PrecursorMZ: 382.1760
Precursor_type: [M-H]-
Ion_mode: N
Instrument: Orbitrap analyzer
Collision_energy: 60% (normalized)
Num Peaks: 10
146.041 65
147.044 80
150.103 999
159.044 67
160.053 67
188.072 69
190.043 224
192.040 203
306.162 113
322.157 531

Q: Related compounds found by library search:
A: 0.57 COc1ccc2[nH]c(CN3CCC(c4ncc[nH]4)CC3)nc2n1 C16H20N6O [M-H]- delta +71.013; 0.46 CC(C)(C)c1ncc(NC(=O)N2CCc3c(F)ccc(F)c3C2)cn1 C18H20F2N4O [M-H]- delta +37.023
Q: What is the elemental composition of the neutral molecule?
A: C21H25N3O4
Q: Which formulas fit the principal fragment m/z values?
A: 322.157 C19H20N3O2-, 306.162 C19H20N3O-, 188.072 C11H10NO2-, 159.044 C10H7O2-, 150.103 C8H12N3-, 147.044 C9H7O2-
